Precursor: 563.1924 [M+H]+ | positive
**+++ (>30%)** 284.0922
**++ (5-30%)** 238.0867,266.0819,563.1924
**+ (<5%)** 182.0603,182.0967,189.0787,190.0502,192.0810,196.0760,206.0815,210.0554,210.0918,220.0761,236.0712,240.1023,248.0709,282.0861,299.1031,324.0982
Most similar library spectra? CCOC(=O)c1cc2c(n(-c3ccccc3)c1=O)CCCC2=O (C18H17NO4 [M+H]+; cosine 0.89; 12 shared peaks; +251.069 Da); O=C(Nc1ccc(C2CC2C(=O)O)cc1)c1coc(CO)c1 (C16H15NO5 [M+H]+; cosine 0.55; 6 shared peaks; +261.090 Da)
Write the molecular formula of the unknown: C32H26N4O6
Fragment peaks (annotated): 266.0819 C16H12NO3+; 238.0867 C15H12NO2+; 206.0815 C11H12NO3+
Elucidated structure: COc1cc2nccc(Oc3ccc(NC(=O)c4cc5c(n(-c6ccccc6)c4=O)CCCC5=O)nc3)c2cc1OC
Instrument: Orbitrap ID-X
Which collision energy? merged NCE 20/45/60
